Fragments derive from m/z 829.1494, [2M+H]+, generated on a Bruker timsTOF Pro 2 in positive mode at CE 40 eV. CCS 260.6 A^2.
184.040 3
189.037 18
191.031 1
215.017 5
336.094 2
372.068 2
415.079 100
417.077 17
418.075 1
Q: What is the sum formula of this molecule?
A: C20H18N2O4S2
Q: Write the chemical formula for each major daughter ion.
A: 215.017 C12H7O2S+; 189.037 C11H9OS+
Q: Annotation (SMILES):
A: c1cc(CNC(=O)c2cc3c(s2)-c2ccccc2OC3)cc(NS(C)(=O)=O)c1
